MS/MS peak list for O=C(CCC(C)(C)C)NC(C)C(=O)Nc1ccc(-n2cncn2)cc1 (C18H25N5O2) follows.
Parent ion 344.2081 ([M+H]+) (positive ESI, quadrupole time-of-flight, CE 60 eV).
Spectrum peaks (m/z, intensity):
91.0548 86
92.0499 114
107.0615 163
116.0504 78
117.0456 188
117.0578 99
118.0533 407
119.0617 195
133.0642 153
133.0775 103
134.0721 607
143.0615 77
144.0572 133
145.0675 236
160.0830 614
161.0831 399
170.0726 127
187.0623 427
187.0986 999
215.0935 76
CCS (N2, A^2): 203.6
